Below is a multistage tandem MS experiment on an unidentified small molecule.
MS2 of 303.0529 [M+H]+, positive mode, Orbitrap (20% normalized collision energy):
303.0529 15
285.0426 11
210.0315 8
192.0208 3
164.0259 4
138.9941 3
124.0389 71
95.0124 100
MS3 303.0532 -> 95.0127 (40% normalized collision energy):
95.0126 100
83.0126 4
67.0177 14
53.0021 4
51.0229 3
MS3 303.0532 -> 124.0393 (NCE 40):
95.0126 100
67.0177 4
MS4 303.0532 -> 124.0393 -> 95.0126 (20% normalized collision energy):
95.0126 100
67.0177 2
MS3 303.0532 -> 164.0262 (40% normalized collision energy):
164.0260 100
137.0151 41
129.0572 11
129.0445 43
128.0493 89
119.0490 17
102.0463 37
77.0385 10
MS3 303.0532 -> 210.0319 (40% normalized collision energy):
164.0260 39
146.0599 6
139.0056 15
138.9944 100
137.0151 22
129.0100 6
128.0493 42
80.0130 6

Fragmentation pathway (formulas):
C15H12ClN2O3+ -(C10H9ClN2O)-> C5H3O2+
C15H12ClN2O3+ -(C9H6ClNO)-> C6H6NO2+ -(CH3N)-> C5H3O2+
C15H12ClN2O3+ -(C6H5NO3)-> C9H7ClN+
Determine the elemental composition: C15H11ClN2O3
Can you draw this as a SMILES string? O=C(NCc1cc(-c2ccc(Cl)cc2)on1)c1ccco1
